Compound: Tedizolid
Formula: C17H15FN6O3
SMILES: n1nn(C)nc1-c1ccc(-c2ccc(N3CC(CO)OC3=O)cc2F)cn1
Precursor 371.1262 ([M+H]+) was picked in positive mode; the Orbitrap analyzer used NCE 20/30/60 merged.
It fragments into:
343.1197 100
288.0910 34
213.0825 31 C13H10FN2+
199.0667 22 C12H8FN2+
371.1261 22 C17H16FN6O3+
303.0782 21 C16H8FN6+
269.1202 16
171.0480 11 C11H6FN+
240.0937 10
139.0074 9
199.0106 9
172.0558 8 C11H7FN+
200.0746 8 C12H9FN2+
201.0825 8 C12H10FN2+
314.0938 8
242.1087 7
217.0213 7
226.0784 6
184.0560 6 C12H7FN+
316.1093 6
